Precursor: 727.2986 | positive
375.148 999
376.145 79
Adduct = [2M+Na]+
Formula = C18H25ClN2O3
Precursor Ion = C36H50Cl2N4NaO6+
Rdbe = 7
Smiles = CC(NC(=O)CN1CCOC2(CCOCC2)C1)c1ccccc1Cl
Name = N-[1-(2-chlorophenyl)ethyl]-2-{1,9-dioxa-4-azaspiro[5.5]undecan-4-yl}acetamide
Instrument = Bruker timsTOF Pro 2
Collision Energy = 60 eV
Ccs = 269.0
